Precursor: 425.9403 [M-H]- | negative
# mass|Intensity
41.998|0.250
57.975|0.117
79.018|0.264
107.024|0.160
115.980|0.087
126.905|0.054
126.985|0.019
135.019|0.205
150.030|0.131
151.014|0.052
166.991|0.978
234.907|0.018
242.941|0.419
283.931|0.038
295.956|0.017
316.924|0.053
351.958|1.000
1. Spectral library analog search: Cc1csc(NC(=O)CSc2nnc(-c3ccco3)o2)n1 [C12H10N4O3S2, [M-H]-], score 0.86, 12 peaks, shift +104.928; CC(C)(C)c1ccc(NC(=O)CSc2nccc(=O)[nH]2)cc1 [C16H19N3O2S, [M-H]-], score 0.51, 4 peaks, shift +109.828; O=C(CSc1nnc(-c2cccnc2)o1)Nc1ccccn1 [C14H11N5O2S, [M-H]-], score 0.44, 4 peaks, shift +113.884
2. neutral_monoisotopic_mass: 426.9488
3. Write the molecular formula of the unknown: C14H10IN3O3S
4. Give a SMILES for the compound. c1(SCC(=O)Nc2ccc(I)cc2)nnc(-c2ccco2)o1
5. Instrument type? Orbitrap ID-X
6. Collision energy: NCE 30%
